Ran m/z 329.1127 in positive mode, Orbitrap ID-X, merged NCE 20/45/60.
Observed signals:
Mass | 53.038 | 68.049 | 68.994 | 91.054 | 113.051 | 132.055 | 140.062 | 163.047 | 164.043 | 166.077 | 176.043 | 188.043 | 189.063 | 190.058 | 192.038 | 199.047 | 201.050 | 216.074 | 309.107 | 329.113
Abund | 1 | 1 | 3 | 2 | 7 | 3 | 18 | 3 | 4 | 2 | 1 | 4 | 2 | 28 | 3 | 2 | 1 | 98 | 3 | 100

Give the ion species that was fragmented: [M+H]+. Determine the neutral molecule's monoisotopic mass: 328.1060. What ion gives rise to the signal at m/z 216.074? C9H9F3N3+. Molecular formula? C13H12F4N6. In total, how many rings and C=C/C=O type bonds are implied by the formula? 9. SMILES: Fc1cncnc1N1CCN(c2ccc(C(F)(F)F)nn2)CC1. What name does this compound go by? 3-[4-(5-Fluoropyrimidin-4-yl)piperazin-1-yl]-6-(trifluoromethyl)pyridazine.
